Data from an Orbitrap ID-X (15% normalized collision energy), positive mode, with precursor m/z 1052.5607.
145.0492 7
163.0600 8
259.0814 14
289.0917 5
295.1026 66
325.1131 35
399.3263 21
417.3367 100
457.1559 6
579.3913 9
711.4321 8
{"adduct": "[M+NH4]+", "formula": "C50H82O22", "fragments": "579.3913 C33H55O8+; 457.1559 C17H29O14+; 417.3367 C27H45O3+; 399.3263 C27H43O2+; 163.0600 C6H11O5+; 145.0492 C6H9O4+", "class": "Steroidal glycosides", "np_class": "Terpenoids / Steroids", "smiles": "CC1CCC2(OC1)OC1CC3C4CCC5CC(OC6OC(CO)C(OC7OC(COC8OCC(O)C(O)C8O)C(OC8OC(CO)C(O)C(O)C8O)C(O)C7O)C(O)C6O)CCC5(C)C4CCC3(C)C1C2C"}
